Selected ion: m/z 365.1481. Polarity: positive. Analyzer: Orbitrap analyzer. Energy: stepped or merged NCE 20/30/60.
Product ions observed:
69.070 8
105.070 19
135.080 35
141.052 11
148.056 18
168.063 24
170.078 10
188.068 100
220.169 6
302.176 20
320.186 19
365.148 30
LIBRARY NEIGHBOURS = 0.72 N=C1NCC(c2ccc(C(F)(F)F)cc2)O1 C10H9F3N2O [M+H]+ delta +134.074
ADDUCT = [M+H-H2O]+
NEUTRAL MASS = 382.1504
CANDIDATE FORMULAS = C16H22F4N2O4 (-0.5 ppm), C19H21F3N2O3 (+2.5 ppm), C11H25F3N4O5S (+4.2 ppm); 56 CHNOPSFCl formulas within 5 ppm
FORMULA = C19H21F3N2O3
PRECURSOR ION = C19H20F3N2O2+
FRAGMENTS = 188.068 C9H9F3N+, 170.078 C9H10F2N+, 135.080 C9H11O+, 105.070 C8H9+
SMILES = COc1ccc(CCNC(=O)NCC(O)c2ccc(C(F)(F)F)cc2)cc1
